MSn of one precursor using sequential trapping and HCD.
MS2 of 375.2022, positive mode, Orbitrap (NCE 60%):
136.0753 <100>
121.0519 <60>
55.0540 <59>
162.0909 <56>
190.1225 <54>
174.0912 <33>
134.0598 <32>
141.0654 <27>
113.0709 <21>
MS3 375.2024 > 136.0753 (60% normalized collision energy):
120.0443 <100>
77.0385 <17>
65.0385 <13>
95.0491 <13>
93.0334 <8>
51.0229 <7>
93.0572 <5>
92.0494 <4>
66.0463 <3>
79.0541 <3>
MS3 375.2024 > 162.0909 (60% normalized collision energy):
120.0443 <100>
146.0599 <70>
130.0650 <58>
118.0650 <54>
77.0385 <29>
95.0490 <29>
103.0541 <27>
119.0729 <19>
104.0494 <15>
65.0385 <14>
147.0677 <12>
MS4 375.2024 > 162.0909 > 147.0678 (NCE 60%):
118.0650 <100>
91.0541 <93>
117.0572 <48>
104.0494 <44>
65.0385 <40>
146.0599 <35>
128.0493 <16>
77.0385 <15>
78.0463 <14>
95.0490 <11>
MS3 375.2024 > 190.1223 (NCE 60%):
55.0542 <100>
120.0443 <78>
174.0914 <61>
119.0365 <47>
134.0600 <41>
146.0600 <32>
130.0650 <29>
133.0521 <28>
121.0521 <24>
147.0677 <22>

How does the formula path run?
C19H27N4O4+ -(C11H17N3O3)-> C8H10NO+
C19H27N4O4+ -(C9H15N3O3)-> C10H12NO+ -(CH3)-> C9H9NO+
C19H27N4O4+ -(C7H11N3O3)-> C12H16NO+
Which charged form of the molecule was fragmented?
[M+H]+
Suggest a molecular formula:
C19H26N4O4
Assigned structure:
COc1ccccc1N1CCC(NC(=O)CN2C(=O)NC(C)(C)C2=O)CC1
